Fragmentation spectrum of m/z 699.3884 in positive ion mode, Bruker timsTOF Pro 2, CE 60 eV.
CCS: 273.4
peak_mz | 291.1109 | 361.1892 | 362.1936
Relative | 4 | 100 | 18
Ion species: [2M+Na]+
Mass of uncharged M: 338.1994
Suggest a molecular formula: C21H26N2O2
Substructures: amide, benzene ring
Assigned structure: CCC(C)(C)NC(=O)CC(NC(=O)c1ccccc1)c1ccccc1
